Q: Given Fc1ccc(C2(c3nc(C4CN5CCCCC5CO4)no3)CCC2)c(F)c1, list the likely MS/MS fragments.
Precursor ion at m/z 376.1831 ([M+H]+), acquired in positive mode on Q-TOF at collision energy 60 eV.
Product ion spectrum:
[81.070 3]
[82.065 13]
[84.081 2]
[110.097 100]
[112.112 16]
[119.029 5]
[127.035 25]
[138.092 4]
[139.036 17]
[140.107 25]
[165.103 6]
[167.067 6]
